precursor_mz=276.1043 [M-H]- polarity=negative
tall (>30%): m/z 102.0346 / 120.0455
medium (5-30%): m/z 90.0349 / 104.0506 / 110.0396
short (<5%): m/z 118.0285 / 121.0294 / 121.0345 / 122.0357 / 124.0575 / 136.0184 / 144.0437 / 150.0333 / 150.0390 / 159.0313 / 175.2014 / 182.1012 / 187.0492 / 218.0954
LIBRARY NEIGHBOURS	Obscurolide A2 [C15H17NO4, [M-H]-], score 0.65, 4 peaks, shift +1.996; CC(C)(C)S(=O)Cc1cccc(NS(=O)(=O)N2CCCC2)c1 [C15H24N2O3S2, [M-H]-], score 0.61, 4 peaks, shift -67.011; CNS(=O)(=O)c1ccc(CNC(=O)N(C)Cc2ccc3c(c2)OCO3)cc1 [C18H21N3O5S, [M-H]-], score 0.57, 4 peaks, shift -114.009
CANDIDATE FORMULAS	C15H16FNO3 (+0.6 ppm), C8H16FN7OS (-1.9 ppm), C10H16F5NO2 (+5.3 ppm); 22 CHNOPSFCl formulas within 10 ppm
FORMULA	C15H16FNO3
GROUPS	carboxylic acid; amide; benzene ring; aryl fluoride
SMILES	O=C(O)Cc1ccc(NC(=O)C2CC=CCC2)cc1F
NAME	2-[4-(cyclohex-3-ene-1-amido)-2-fluorophenyl]acetic acid
INSTRUMENT	Bruker timsTOF Pro 2
COLLISION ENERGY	60 eV
CCS	166.5
